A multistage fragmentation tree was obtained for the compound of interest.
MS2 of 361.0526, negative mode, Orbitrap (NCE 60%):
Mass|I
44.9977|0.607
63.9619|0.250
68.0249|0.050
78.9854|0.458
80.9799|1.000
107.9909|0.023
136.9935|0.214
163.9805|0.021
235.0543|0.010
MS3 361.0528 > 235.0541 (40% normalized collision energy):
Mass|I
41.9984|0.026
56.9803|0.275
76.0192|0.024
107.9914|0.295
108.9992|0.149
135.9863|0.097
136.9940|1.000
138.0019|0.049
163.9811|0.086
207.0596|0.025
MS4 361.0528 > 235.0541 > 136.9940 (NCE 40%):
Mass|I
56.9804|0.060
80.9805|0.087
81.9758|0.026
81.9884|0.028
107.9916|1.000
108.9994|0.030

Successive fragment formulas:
C13H17N2O6S2- -(C2H6O4S)-> C11H11N2O2S- -(C5H8NO)-> C6H3NOS-
{"adduct": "[M+HCOO]-", "formula": "C12H16N2O4S2", "smiles": "CS(=O)(=O)c1cc(C(=O)NCC(=O)N2CCCC2)cs1", "name": "5-methanesulfonyl-N-[2-oxo-2-(pyrrolidin-1-yl)ethyl]thiophene-3-carboxamide"}
